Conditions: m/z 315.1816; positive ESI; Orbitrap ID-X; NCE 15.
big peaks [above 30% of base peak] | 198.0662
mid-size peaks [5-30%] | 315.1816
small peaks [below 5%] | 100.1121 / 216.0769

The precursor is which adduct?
[M+H]+
Give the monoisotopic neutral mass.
314.1743
Formulas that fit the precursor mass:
C17H22N4O2 (+0.2 ppm), C8H24FN8O2P (-0.2 ppm), C9H24ClFN8O (-0.8 ppm); 14 CHNOPSFCl formulas within 5 ppm
Molecular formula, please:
C17H22N4O2
Seeing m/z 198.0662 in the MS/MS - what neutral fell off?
C6H15NO
Notes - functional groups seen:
amide, alcohol, aniline nitrogen, benzene ring, pyrimidine
Proposed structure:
CCC(C)C(CO)NC(=O)c1ccc(Nc2ncccn2)cc1
